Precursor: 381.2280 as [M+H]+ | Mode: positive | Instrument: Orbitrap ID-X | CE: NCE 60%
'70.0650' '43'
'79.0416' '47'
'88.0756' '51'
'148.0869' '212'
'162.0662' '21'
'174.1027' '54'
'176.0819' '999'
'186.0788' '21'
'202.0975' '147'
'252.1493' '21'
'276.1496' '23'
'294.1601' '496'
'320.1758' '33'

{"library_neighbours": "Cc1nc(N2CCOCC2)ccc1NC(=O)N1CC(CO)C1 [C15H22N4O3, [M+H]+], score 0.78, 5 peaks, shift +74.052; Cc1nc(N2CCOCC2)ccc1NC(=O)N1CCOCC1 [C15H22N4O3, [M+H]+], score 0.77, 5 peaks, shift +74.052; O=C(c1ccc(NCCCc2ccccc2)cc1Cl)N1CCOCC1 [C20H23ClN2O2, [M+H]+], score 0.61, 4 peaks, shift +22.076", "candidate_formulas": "C22H28N4O2 (-1.3 ppm), C14H30ClFN8O (-2.1 ppm), C21H32O6 (+2.2 ppm), C19H37FO2S2 (-3.1 ppm); 22 CHNOPSFCl formulas within 5 ppm", "formula": "C22H28N4O2", "fragments": "294.1601 C18H20N3O+; 202.0975 C11H12N3O+; 176.0819 C9H10N3O+; 174.1027 C10H12N3+; 148.0869 C8H10N3+", "class": "Diazinanes / Piperazines", "groups": "ketone, alcohol, tertiary amine, benzene ring, piperazine, pyrimidine", "smiles": "Cc1cccc(C2CC(=O)c3c(C)nc(N4CCN(CCO)CC4)nc3C2)c1"}
